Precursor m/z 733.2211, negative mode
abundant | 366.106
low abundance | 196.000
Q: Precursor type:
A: [2M-H]-
Q: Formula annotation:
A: C15H21N5O2S2
Q: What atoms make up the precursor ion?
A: C30H41N10O4S4-
Q: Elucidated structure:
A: Cc1ccsc1-c1nsc(NC(=O)NCCN2CCCOCC2)n1
Q: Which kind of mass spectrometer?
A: Bruker timsTOF Pro 2
Q: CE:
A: 20 eV
Q: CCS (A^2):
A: 269.9
